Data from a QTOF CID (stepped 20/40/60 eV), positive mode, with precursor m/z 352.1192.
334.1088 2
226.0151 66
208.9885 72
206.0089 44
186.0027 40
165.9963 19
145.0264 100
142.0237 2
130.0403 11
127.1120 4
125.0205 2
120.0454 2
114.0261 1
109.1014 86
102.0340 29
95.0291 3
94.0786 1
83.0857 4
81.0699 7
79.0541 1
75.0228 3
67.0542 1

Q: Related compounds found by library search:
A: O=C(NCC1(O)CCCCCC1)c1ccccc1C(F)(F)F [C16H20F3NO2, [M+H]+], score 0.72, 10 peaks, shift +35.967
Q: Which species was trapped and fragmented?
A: [M+H]+
Q: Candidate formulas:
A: C14H23Cl2N3O3 (+0.8 ppm), C15H20F3NO3S (+0.9 ppm), C21H21NS2 (+1.1 ppm), C13H17F4N5S (-6.1 ppm); 83 CHNOPSFCl formulas within 10 ppm
Q: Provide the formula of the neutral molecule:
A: C15H20F3NO3S
Q: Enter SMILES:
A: C1(NS(=O)(=O)c2ccccc2C(F)(F)F)CCCCCC1CO
